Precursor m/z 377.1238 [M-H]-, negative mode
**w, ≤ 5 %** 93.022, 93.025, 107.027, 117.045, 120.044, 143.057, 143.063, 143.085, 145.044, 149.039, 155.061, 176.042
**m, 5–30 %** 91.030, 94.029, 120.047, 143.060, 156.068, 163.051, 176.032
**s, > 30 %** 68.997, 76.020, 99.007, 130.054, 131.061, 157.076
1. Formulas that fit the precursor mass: C10H19ClF4N8O (+1.1 ppm), C18H17F3N4O2 (+1.9 ppm), C20H24ClFN2S (-5.8 ppm), C15H21F3N4O2S (-7.0 ppm); 128 CHNOPSFCl formulas within 10 ppm
2. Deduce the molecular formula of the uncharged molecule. C18H17F3N4O2
3. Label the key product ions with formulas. 163.051 C8H7N2O2-; 157.076 C10H9N2-; 156.068 C10H8N2-; 131.061 C8H7N2-; 130.054 C8H6N2-; 99.007 C2H2F3O-; 94.029 C5H4NO-; 68.997 CF3-
4. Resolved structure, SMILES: O=C(NCCCc1nc2ccccc2[nH]1)c1ccc(OCC(F)(F)F)nc1
5. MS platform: Bruker timsTOF Pro 2
6. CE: 60 eV
7. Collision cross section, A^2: 187.9
